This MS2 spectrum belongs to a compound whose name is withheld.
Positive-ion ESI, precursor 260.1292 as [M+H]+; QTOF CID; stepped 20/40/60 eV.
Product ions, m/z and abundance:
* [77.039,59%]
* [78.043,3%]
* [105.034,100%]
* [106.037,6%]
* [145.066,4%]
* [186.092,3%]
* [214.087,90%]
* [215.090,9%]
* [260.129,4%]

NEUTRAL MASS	259.1208
PRECURSOR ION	C15H18NO3+
FRAGMENTS	214.087 C13H12NO2+, 105.034 C7H5O+, 77.039 C6H5+
NEUTRAL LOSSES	C2H6O (ethanol) to 214.087
DIAGNOSTIC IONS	105.034 = benzoyl, 77.039 = phenyl
FORMULA	C15H17NO3
RDBE	8
GROUPS	ester; amide; benzene ring; pyrrolidine
SMILES	O=C(OCC)C12CC(CN1C(=O)c1ccccc1)C2
